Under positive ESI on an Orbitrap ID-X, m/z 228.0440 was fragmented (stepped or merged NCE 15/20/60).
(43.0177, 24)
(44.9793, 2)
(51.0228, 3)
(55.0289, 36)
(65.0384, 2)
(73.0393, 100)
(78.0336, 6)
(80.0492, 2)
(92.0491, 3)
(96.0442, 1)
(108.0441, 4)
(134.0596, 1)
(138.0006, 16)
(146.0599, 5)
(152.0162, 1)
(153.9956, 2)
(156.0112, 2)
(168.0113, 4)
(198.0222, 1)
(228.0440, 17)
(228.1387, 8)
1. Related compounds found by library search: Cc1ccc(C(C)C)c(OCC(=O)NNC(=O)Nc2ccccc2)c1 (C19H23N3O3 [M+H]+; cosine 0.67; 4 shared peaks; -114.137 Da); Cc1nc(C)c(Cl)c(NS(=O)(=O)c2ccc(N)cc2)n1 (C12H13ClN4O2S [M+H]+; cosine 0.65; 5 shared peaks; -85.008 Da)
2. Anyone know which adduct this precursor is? [M+H]+
3. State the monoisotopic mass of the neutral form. 227.0365
4. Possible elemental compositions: C8H9N3O3S (+1.2 ppm), C16H5NO (-1.7 ppm), C7H11ClFNO4 (+2.9 ppm), C5H10FN3O4S (-3.9 ppm), C11H5F4N (+4.0 ppm); 10 CHNOPSFCl formulas within 5 ppm
5. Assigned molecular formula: C8H9N3O3S
6. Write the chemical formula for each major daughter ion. 73.0393 C2H5N2O+, 55.0289 C2H3N2+, 43.0177 C2H3O+
7. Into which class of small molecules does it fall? Benzenoids > Benzene and substituted derivatives > Nitrobenzenes
8. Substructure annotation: amide; nitro; thioether; benzene ring
9. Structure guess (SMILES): c1ccc(SCC(=O)NN)c([N+](=O)[O-])c1
